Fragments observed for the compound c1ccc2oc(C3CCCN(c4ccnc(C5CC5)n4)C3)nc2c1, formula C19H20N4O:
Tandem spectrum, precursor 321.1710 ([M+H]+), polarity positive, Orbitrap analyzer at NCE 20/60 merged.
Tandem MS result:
136.0867(3)
148.0866(4)
162.1024(3)
171.0677(3)
172.0755(6)
186.0911(37)
202.1337(7)
321.1709(100)
